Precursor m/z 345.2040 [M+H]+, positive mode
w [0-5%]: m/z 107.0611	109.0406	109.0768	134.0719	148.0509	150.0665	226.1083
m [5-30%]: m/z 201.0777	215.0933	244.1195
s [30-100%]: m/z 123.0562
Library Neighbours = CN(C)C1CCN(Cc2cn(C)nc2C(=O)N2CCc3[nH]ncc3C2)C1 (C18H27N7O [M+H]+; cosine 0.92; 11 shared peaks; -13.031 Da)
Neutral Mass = 344.1961
Candidate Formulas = C17H24N6O2 (+1.9 ppm), C14H28ClF3N4 (+3.7 ppm), C21H28O4 (-5.9 ppm), C15H23F3N6 (+9.0 ppm); 39 CHNOPSFCl formulas within 10 ppm
Formula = C17H24N6O2
Smiles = COC1CCN(Cc2cn(C)nc2C(=O)N2CCc3[nH]ncc3C2)C1
Instrument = Bruker timsTOF Pro 2
Collision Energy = 40 eV
Ccs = 187.2
